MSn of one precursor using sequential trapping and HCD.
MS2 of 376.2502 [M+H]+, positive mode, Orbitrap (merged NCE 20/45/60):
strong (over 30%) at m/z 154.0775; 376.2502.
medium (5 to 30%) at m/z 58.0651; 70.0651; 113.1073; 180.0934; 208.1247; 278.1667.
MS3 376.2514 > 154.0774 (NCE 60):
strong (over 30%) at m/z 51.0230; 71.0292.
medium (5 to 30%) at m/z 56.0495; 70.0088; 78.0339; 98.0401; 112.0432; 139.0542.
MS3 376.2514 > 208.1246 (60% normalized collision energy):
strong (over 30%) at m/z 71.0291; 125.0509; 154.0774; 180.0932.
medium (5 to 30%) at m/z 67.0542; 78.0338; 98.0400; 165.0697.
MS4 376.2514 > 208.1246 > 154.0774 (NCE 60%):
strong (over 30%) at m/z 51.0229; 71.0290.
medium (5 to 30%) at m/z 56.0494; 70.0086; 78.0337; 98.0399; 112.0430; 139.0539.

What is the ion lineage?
C20H31FN5O+ -(C13H22N2O)-> C7H9FN3+
C20H31FN5O+ -(C9H16N2O)-> C11H15FN3+ -(C4H6)-> C7H9FN3+
formula	C20H30FN5O
smiles	CN1CCN(CC#CCOC2CCN(c3ncnc(CC)c3F)CC2)CC1
